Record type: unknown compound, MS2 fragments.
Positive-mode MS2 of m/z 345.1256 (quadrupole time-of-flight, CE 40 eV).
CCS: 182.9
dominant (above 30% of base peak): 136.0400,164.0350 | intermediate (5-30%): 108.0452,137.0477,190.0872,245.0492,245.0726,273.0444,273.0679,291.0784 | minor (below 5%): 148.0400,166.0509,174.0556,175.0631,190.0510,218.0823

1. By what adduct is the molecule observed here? [M+H]+
2. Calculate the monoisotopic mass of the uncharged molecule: 344.1172
3. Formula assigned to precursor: C18H18FN2O4+
4. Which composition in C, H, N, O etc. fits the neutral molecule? C18H17FN2O4
5. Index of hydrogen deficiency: 11
6. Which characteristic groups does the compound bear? carboxylic acid; amide; benzene ring; pyridine; aryl fluoride
7. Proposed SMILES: Cc1ncc(C(=O)O)cc1C(=O)Nc1cc(F)ccc1OCC1CC1
